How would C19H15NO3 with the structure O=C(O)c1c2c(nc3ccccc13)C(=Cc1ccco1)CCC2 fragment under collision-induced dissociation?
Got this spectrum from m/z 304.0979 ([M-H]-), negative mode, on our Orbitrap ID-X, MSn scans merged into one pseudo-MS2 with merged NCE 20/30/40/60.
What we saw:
304.0970 66 C19H14NO3-
274.0872 48 C18H12NO2-
260.1076 999 C18H14NO-
244.0765 49 C17H10NO-
232.1129 45 C17H14N-
230.0973 67 C17H12N-
196.0765 75 C13H10NO-
67.0188 69 C4H3O-
